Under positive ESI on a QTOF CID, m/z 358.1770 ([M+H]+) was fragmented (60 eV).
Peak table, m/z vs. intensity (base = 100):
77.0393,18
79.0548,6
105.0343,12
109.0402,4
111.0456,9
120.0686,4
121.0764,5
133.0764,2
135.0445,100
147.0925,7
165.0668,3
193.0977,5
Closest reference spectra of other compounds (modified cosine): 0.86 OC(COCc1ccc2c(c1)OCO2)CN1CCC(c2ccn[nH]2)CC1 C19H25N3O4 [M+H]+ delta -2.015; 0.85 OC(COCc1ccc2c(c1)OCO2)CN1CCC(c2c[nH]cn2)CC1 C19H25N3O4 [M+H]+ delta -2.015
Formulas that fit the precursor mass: C19H23N3O4 (+2.4 ppm), C16H27ClF3NO2 (+4.1 ppm), C15H27F3NO3P (+4.6 ppm); 53 CHNOPSFCl formulas within 10 ppm
Formula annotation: C19H23N3O4
What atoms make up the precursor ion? C19H24N3O4+
Main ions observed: 135.0445 C8H7O2+; 105.0343 C7H5O+; 77.0393 C6H5+
Name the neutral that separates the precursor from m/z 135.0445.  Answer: C11H17N3O2
Functional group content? amide, benzene ring, imidazole
Structure, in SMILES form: CN(Cc1ccc2c(c1)OCO2)C(=O)C1CCCOC1c1nccn1C
Name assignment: (2R,3R)-N-[(1,3-dioxaindan-5-yl)methyl]-N-methyl-2-(1-methyl-1H-imidazol-2-yl)oxane-3-carboxamide
